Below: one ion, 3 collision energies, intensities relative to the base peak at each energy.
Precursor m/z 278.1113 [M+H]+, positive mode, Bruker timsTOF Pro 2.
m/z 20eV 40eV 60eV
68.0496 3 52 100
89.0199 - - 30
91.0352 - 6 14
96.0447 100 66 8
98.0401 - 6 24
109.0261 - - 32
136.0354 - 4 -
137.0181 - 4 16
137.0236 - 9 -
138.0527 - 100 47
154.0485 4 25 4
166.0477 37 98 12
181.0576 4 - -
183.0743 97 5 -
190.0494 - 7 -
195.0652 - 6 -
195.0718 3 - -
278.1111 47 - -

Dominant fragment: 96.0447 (C5H6NO+) at low energy, 68.0496 (C4H6N+) at high energy.
FORMULA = C11H14F3N3O2
SMILES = Cc1oncc1CN1CC(C(N)=O)C(C(F)(F)F)C1
